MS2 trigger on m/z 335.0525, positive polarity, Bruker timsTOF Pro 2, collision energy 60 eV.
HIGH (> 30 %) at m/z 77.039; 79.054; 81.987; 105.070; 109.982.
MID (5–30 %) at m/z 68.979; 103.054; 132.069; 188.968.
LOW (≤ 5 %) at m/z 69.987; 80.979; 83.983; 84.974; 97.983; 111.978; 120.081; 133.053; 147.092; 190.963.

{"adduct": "[M+H]+", "formula": "C15H14N2O3S2", "fragments": "105.070 C8H9+; 81.987 C4H2S+; 77.039 C6H5+", "smiles": "Cc1cccc(Cc2noc(-c3csc(S(C)(=O)=O)c3)n2)c1", "name": "5-(5-methanesulfonylthiophen-3-yl)-3-[(3-methylphenyl)methyl]-1,2,4-oxadiazole"}
